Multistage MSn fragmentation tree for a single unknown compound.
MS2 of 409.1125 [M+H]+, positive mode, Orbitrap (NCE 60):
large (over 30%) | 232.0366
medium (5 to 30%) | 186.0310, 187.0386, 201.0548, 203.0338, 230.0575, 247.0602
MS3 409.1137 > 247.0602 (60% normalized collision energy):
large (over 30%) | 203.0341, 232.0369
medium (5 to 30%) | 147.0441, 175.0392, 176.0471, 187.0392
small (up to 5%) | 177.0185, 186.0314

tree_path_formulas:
C19H21O10+ -(C6H10O5)-> C13H11O5+
{"formula": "C19H20O10", "smiles": "COc1c2ccoc2cc2oc(COC3OC(CO)C(O)C(O)C3O)cc(=O)c12", "name": "Khelloside"}
